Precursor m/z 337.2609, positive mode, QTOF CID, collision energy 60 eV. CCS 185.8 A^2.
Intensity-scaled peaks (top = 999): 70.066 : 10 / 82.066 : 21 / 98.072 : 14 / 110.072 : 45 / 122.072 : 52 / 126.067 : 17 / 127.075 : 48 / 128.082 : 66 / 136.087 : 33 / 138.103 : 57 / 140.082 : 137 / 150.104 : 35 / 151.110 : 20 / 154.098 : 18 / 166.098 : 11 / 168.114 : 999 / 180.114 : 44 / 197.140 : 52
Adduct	[M+H]+
Formula	C18H32N4O2
Smiles	CCCCC(CC)CC(=O)N1CCCC(c2nnc(CO)n2C)C1
